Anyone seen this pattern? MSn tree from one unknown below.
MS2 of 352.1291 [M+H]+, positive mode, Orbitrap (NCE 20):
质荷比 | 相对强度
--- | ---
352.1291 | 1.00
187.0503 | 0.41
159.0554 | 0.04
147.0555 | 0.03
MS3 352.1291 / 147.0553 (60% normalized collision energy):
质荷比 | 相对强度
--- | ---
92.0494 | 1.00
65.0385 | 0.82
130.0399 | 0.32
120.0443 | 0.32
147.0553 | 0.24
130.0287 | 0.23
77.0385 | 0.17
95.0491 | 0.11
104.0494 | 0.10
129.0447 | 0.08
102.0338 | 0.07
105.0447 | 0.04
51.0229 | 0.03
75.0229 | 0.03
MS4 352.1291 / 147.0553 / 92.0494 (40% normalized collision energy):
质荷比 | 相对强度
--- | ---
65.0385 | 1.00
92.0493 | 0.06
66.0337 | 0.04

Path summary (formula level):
C19H18N3O4+, minus C11H11NO3 gives C8H7N2O+, minus C2HNO gives C6H6N+
What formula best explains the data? C19H17N3O4
Identify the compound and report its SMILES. O=C(Cn1cnc2ccccc2c1=O)NC(Cc1ccccc1)C(=O)O
